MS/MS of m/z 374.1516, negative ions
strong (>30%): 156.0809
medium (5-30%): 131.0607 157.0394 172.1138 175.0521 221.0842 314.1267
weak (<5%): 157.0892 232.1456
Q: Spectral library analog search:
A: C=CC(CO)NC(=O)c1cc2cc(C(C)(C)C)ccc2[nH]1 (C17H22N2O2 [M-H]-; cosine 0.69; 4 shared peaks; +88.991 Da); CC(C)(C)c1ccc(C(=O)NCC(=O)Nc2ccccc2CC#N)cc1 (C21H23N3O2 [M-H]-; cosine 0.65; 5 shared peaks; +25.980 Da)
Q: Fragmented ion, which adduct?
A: [M-H]-
Q: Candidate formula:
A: C22H21N3O3
Q: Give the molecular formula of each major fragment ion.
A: 175.0521 C9H7N2O2-; 172.1138 C12H14N-; 157.0394 C9H5N2O-; 156.0809 C11H10N-; 131.0607 C8H7N2-
Q: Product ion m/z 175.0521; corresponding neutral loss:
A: C13H13NO
Q: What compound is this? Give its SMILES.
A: CC(C)(C)c1ccc2cc(C(=O)OCc3cc(=O)n4ccccc4n3)[nH]c2c1
Q: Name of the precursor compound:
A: {4-oxo-4H-pyrido[1,2-a]pyrimidin-2-yl}methyl 6-tert-butyl-1H-indole-2-carboxylate
Q: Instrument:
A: Bruker timsTOF Pro 2
Q: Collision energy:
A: 60 eV
Q: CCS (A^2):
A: 206.1
